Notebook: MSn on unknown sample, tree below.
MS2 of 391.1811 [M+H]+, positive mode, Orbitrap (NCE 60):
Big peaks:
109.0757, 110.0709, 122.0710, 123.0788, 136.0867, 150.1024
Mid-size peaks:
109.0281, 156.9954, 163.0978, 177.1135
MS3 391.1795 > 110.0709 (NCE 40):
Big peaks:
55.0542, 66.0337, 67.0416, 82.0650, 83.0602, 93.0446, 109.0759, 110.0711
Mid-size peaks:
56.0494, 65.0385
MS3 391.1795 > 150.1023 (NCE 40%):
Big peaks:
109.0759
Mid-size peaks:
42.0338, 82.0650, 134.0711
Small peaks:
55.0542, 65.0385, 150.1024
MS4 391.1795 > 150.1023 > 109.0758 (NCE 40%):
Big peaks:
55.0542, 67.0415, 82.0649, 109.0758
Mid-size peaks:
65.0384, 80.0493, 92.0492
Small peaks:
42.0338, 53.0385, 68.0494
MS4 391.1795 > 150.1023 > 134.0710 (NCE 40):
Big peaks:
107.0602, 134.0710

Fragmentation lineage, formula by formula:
C19H27N4O3S+ -(C14H19NO3S)-> C5H8N3+
C19H27N4O3S+ -(C11H15NO3S)-> C8H12N3+ -(C2H3N)-> C6H9N2+
C19H27N4O3S+ -(C11H15NO3S)-> C8H12N3+ -(CH4)-> C7H8N3+
formula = C19H26N4O3S
smiles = CCCCOc1ccc(S(=O)(=O)N2CCN(c3ncncc3C)CC2)cc1
